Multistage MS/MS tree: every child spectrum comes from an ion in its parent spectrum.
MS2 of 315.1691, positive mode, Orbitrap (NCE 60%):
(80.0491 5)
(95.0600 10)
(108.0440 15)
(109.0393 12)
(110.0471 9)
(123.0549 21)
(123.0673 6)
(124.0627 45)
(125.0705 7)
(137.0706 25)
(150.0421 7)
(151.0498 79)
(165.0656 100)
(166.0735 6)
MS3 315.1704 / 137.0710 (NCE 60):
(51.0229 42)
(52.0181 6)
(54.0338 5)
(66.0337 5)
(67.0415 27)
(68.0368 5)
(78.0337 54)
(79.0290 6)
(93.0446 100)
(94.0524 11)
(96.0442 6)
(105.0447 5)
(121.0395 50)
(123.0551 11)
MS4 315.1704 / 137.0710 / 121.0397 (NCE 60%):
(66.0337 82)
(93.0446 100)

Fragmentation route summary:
C18H23N2O3+, minus C11H14O2 gives C7H9N2O+, minus CH4 gives C6H5N2O+
ADDUCT: [M+H]+
FORMULA: C18H22N2O3
NAME: 2-(4-tert-butylphenoxy)-N-(6-methoxypyridin-3-yl)acetamide
SMILES: COc1ccc(NC(=O)COc2ccc(C(C)(C)C)cc2)cn1
